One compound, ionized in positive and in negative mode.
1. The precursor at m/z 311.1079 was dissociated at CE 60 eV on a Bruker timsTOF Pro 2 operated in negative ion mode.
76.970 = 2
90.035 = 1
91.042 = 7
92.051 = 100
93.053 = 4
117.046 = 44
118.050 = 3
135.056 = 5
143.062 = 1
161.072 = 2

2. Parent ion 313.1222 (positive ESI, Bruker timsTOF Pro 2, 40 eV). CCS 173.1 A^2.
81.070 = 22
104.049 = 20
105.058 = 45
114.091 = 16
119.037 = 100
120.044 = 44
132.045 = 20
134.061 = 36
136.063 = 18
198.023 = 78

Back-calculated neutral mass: 312.1152 from 311.1079 as [M-H]-, 312.1149 from 313.1222 as [M+H]+.
{"formula": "C14H20N2O4S", "fragments": "from the [M-H]- precursor, 135.056 C7H7N2O-, 117.046 C7H5N2-, 92.051 C6H6N-, 91.042 C6H5N-", "smiles": "c1cccc(NS(C)(=O)=O)c1C(=O)NC1CCC(O)CC1", "name": "N-(4-hydroxycyclohexyl)-2-methanesulfonamidobenzamide"}
